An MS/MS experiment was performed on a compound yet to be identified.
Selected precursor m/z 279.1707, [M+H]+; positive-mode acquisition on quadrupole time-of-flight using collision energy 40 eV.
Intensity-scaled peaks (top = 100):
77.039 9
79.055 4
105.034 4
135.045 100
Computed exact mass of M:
278.1630
Molecular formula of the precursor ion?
C15H23N2O3+
Fragment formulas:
135.045 C8H7O2+, 105.034 C7H5O+, 79.055 C6H7+, 77.039 C6H5+
Looking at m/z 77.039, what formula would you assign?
C6H5+
Loss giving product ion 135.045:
C7H16N2O
Which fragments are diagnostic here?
135.045 = methylenedioxybenzyl or methoxybenzoyl, 77.039 = phenyl
Elemental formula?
C15H22N2O3
What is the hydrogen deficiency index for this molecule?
6
functional_groups:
methoxy; tertiary amine; benzene ring; piperazine
Name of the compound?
1-[(1,3-dioxaindan-5-yl)methyl]-4-(2-methoxyethyl)piperazine
Any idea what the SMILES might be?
COCCN1CCN(Cc2ccc3c(c2)OCO3)CC1
